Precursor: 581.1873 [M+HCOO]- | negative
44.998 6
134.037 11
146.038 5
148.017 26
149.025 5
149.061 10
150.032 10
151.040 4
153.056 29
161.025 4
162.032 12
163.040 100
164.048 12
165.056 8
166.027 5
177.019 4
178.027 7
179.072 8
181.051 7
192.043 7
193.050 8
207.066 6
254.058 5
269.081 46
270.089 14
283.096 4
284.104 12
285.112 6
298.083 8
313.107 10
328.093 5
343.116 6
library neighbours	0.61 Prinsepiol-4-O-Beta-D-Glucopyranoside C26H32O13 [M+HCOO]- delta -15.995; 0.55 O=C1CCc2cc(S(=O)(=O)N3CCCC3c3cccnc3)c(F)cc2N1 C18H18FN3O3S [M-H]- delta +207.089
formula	C26H32O12
fragments	313.107 C18H17O5-, 164.048 C9H8O3-, 163.040 C9H7O3-, 162.032 C9H6O3-, 153.056 C8H9O3-, 150.032 C8H6O3-, 148.017 C8H4O3-, 134.037 C8H6O2-
class	Lignans, neolignans and related compounds > Lignan glycosides
name	8-Hydroxypinoresinol 4'-glucoside
smiles	O(C)c1cc(C2OCC3C(c4ccc(OC5OC(CO)C(O)C(O)C5O)c(OC)c4)OCC23O)ccc1O
reported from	Valeriana prionophylla, Eucommia ulmoides
instrument	Orbitrap ID-X
collision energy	NCE 60
